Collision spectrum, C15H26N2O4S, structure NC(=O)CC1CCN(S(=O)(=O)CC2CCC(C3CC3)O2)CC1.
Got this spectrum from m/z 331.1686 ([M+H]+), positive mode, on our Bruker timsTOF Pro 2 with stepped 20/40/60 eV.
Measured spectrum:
77.0392(41) = C6H5+
79.0547(100) = C6H7+
82.0656(69) = C5H8N+
91.0548(58) = C7H7+
105.0700(16) = C8H9+
107.0860(90) = C8H11+
125.1079(22) = C7H13N2+
126.0923(84) = C7H12NO+
143.1188(49) = C7H15N2O+
161.0387(43)
205.0648(17)
234.1861(12)
249.1972(35)
250.1831(57)
270.1174(19) = C13H20NO3S+
289.1228(21) = C12H21N2O4S+
313.1585(29) = C15H25N2O3S+
314.1433(93) = C15H24NO4S+
331.1702(70) = C15H27N2O4S+
